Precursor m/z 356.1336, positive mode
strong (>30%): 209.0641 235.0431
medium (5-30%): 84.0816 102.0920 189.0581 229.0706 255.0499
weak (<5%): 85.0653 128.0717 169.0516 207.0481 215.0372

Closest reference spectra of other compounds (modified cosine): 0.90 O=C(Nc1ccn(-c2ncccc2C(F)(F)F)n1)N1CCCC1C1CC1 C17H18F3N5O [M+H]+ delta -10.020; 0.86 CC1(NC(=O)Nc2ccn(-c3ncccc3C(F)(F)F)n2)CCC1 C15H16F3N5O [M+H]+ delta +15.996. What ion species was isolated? [M+H]+. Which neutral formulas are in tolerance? C15H16F3N5O2 (+2.0 ppm), C7H21ClF3N9S (-5.1 ppm), C11H22ClF4N3O3 (-6.4 ppm), C14H18FN5O5 (-8.1 ppm); 74 CHNOPSFCl formulas within 10 ppm. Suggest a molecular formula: C15H16F3N5O2. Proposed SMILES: O=C(Nc1ccn(-c2ncccc2C(F)(F)F)n1)N1CCCC1CO. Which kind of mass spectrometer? Bruker timsTOF Pro 2. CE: 40 eV. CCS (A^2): 175.5.
